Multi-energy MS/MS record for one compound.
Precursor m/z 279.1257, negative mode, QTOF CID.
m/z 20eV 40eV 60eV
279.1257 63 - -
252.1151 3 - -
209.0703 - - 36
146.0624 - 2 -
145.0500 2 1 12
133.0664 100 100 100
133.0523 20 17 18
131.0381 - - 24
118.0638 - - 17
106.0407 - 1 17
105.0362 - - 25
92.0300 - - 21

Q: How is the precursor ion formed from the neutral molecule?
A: [M-H]-
Q: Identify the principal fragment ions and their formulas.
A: 209.0703 C13H9N2O-, 145.0500 C7H5N4-, 133.0664 C9H9O-, 133.0523 C6H5N4-, 118.0638 C8H8N-, 106.0407 C5H4N3-
Q: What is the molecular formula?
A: C16H16N4O
Q: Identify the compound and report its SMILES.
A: Oc1cc2c(cc1C)CN(c1ncc(C)nc1C#N)CC2
